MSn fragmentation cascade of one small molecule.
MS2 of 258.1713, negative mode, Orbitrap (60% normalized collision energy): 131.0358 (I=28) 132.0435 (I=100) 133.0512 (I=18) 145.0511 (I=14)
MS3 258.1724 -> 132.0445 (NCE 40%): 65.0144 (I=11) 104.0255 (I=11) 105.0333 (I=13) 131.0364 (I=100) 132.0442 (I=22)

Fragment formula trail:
C14H20N5- -(C8H16N)-> C6H4N4-
- Name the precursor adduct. [M-H]-
- Formula: C14H21N5
- Structure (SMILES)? CCCN1CCC(CNc2nccc3[nH]cnc23)C1
- Common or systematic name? N-[(1-propylpyrrolidin-3-yl)methyl]-3H-imidazo[4,5-c]pyridin-4-amine
